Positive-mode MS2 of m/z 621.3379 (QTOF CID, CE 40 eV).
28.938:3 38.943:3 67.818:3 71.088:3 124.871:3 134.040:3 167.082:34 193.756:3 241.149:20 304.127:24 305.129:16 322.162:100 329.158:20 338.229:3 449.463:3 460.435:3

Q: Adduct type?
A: [2M+Na]+
Q: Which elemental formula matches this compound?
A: C15H25NO5
Q: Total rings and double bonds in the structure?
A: 4
Q: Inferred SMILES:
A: CC(C)C1OCCC1C(=O)NC1(CC(=O)O)CCOCC1
